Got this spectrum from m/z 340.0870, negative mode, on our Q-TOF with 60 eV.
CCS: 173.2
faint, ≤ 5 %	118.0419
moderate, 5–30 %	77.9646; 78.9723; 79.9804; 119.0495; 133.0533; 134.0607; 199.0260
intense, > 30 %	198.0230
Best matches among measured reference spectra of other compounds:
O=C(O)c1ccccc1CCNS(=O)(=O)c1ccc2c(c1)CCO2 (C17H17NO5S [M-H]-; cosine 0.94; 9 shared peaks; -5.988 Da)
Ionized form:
[M-H]-
Formula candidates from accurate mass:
C14H17FN3O4P (+0.6 ppm), C11H18F2N3O5P (-2.7 ppm), C15H19NO6S (+2.8 ppm), C9H18ClFN7O2P (+3.1 ppm), C11H21FN3O4PS (-9.3 ppm); 76 CHNOPSFCl formulas within 10 ppm
Chemical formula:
C15H19NO6S
Sum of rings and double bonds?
7
Which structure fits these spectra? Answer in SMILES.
O=C(O)C1(CNS(=O)(=O)c2ccc3c(c2)CCO3)CCOCC1
Name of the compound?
4-[(2,3-dihydro-1-benzofuran-5-sulfonamido)methyl]oxane-4-carboxylic acid
